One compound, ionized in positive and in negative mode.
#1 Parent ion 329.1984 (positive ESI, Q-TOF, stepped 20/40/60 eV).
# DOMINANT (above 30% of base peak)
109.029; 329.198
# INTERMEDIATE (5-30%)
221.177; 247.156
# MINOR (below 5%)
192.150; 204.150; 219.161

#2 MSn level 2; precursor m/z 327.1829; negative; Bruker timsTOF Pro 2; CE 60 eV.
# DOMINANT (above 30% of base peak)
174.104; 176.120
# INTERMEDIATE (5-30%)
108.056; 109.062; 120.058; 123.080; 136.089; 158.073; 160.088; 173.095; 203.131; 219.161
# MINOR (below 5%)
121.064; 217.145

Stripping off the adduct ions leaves 328.1911 from 329.1984 as [M+H]+; 328.1902 from 327.1829 as [M-H]-.
1. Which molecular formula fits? C18H24N4O2
2. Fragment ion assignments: from the [M-H]- precursor, 219.161 C12H19N4-; 203.131 C11H15N4-; 176.120 C10H14N3-; 174.104 C10H12N3-; 160.088 C9H10N3-
3. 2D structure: Cc1occc1C(=O)N1CC(c2nc(C(C)C)n[nH]2)C(C2CC2)C1
